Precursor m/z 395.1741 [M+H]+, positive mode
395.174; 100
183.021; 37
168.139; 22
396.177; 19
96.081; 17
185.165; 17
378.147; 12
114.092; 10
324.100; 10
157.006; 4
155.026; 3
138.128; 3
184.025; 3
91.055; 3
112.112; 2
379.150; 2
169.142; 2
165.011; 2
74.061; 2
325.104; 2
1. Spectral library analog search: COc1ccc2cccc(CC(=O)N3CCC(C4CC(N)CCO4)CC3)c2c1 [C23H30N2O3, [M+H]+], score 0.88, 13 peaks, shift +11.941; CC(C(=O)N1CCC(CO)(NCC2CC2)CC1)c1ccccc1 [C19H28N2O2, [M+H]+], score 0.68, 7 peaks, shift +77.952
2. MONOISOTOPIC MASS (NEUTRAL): 394.1659
3. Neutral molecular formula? C20H27ClN2O4
4. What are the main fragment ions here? 183.021 C9H8ClO2+; 168.139 C10H18NO+; 96.081 C6H10N+
5. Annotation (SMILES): NC1CCOC(C2CCN(C(=O)Cc3cc(Cl)c4c(c3)OCCO4)CC2)C1
6. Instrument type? Bruker timsTOF Pro 2
7. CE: 20/40/60 eV combined
8. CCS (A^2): 194.8
